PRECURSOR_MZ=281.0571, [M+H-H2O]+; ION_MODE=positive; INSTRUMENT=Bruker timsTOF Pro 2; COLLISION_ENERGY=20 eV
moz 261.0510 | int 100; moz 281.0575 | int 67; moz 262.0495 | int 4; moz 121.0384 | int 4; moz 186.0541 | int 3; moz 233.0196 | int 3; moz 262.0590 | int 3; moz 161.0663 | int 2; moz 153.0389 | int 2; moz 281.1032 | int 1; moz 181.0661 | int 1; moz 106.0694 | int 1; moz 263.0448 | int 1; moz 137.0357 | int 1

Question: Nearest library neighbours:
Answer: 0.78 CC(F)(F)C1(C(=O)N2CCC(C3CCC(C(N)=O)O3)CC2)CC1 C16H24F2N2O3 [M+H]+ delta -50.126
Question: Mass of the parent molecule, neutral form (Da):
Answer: 298.0599
Question: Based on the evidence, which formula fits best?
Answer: C10H13F3N2O3S
Question: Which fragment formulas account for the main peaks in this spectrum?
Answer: 261.0510 C10H11F2N2O2S+, 186.0541 C9H7F3N+
Question: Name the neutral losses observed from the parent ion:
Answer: FH (hydrogen fluoride) to 261.0510
Question: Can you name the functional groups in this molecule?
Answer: alcohol, aniline nitrogen, sulfonamide, benzene ring, trifluoromethyl
Question: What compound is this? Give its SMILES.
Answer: c1c(S(N)(=O)=O)ccc(NCC(C)O)c1C(F)(F)F
